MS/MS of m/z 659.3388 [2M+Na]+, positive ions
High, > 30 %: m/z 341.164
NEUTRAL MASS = 318.1744
FORMULA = C18H23FN2O2
RDBE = 8
INSTRUMENT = Bruker timsTOF Pro 2
COLLISION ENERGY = 20 eV
CCS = 256.9
